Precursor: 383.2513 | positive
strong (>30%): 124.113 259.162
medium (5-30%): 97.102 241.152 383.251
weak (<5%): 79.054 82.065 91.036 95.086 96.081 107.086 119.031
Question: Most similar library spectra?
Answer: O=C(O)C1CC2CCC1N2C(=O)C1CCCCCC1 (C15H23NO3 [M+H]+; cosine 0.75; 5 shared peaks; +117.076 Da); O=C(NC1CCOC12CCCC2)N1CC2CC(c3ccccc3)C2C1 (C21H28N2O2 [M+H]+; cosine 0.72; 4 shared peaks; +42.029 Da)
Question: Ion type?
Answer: [M+H]+
Question: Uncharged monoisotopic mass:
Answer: 382.2432
Question: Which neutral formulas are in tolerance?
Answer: C21H32F2N2O2 (+2.2 ppm), C14H29F3N8O (+6.2 ppm), C21H38N2S2 (-9.5 ppm); 38 CHNOPSFCl formulas within 10 ppm
Question: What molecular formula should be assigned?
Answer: C21H32F2N2O2
Question: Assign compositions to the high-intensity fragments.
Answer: 259.162 C13H21F2N2O+, 241.152 C13H19F2N2+, 124.113 C8H14N+, 119.031 C5H5F2O+, 107.086 C8H11+, 97.102 C7H13+, 82.065 C5H8N+
Question: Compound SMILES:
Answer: CC(C(=O)N1CCCCC12CC(NC(=O)C1(C(F)F)CC1)C2)C1CCCC1
Question: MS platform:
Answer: Bruker timsTOF Pro 2
Question: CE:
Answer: stepped 20/40/60 eV
Question: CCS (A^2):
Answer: 194.4
